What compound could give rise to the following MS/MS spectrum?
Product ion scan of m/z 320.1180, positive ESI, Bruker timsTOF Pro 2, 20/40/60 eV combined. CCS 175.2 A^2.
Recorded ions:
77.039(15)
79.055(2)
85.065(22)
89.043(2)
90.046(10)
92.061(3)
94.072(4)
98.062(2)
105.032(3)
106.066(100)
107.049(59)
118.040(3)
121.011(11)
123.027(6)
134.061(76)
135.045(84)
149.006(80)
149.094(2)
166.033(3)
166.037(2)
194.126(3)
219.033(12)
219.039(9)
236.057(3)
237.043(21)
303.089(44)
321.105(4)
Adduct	[M+H]+
Neutral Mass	319.1103
Diagnostic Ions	77.039 = phenyl
Formula	C14H17N5O2S
Smiles	NC(=O)c1ccc(CSc2nnnn2C2CCOCC2)cc1
